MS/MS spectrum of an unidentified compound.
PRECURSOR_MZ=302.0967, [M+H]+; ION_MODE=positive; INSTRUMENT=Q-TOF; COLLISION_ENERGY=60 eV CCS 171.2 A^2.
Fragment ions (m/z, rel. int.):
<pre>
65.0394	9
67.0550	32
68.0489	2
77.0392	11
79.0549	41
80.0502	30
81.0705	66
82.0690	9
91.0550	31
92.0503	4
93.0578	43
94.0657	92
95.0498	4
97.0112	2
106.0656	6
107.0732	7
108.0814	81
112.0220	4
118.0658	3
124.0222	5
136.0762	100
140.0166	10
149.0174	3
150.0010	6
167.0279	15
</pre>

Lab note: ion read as [M+H]+, so M = 302.0967 - 1.0073 = 301.0894 Da.
Mass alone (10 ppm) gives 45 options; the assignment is C15H15N3O2S, error +3.1 ppm, RDBE 10.
Product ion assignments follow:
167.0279 C7H7N2OS+, loss of C8H9NO
136.0762 C8H10NO+, loss of C7H6N2OS
108.0814 C7H10N+, loss of C8H6N2O2S
107.0732 C7H9N+, loss of C8H7N2O2S
94.0657 C6H8N+, loss of C9H8N2O2S
93.0578 C6H7N+, loss of C9H9N2O2S
80.0502 C5H6N+, loss of C10H10N2O2S
So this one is 7-methyl-3-[(4,5,6,7-tetrahydro-1,3-benzoxazol-2-yl)methyl]-3H,4H-thieno[3,2-d]pyrimidin-4-one, C15H15N3O2S, with SMILES Cc1csc2c(=O)n(Cc3nc4c(o3)CCCC4)cnc12.
